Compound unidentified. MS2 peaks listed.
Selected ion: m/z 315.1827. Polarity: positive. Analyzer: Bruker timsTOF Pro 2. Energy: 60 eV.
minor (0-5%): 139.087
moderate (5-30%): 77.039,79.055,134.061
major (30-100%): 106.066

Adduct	[M+H]+
Formula	C17H22N4O2
Smiles	Cc1nnc(C2CCCN(Cc3ccc(C(N)=O)cc3)C2C)o1
